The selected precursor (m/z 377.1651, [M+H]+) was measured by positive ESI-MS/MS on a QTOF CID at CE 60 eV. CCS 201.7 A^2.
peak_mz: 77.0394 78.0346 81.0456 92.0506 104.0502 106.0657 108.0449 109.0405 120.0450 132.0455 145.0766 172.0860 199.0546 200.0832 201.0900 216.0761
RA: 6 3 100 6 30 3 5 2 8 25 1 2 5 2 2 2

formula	C18H24N4O3S
smiles	n1cccn1CC(=O)Nc1ccc(S(=O)(=O)N(C)C2CCCCC2)cc1
